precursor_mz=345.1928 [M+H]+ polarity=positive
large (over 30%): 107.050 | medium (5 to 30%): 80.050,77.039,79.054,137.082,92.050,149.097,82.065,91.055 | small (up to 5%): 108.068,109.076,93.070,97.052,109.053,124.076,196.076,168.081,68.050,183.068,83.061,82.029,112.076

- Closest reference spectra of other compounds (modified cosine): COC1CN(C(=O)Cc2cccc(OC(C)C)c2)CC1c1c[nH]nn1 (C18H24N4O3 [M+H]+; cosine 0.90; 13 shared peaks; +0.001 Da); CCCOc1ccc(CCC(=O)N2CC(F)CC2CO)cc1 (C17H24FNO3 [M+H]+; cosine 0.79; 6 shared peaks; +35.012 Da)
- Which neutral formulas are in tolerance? C11H30ClN6O2P (-0.3 ppm), C18H24N4O3 (+2.0 ppm), C12H25N8O2P (+5.0 ppm), C11H29N4O6P (+8.9 ppm), C16H23F3N4O (+9.1 ppm); 43 CHNOPSFCl formulas within 10 ppm
- From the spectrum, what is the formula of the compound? C18H24N4O3
- Exercise: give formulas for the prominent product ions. 149.097 C10H13O+, 137.082 C6H9N4+, 107.050 C7H7O+, 92.050 C6H6N+, 82.065 C5H8N+, 80.050 C5H6N+, 79.054 C6H7+, 77.039 C6H5+
- Please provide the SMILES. CCCOc1cccc(CC(=O)N2CC(OC)C(c3c[nH]nn3)C2)c1
- Name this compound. 1-[(3S,4S)-3-methoxy-4-(1H-1,2,3-triazol-4-yl)pyrrolidin-1-yl]-2-(3-propoxyphenyl)ethan-1-one
- Which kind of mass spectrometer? Bruker timsTOF Pro 2
- Energy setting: 60 eV
- Collision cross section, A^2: 189.2
